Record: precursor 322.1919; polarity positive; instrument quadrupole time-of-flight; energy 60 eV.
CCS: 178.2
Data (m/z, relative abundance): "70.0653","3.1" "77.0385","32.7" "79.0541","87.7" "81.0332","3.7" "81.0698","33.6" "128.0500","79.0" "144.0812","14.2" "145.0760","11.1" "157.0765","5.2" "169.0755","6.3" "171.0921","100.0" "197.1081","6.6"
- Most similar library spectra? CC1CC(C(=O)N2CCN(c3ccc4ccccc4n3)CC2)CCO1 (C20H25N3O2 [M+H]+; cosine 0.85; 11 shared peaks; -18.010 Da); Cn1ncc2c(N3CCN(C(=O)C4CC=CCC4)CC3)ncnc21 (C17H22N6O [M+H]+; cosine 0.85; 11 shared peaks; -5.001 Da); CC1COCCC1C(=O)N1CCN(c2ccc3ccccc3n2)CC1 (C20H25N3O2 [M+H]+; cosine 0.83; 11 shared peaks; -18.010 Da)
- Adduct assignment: [M+H]+
- what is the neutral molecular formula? C20H23N3O
- Which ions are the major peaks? 171.0921 C11H11N2+; 128.0500 C9H6N+; 79.0541 C6H7+
- What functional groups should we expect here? amide; benzene ring; pyridine; piperazine
- Structure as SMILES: O=C(C1CC12CCC2)N1CCN(c2ccc3ccccc3n2)CC1
- Exam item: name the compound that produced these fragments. 2-(4-{spiro[2.3]hexane-1-carbonyl}piperazin-1-yl)quinoline
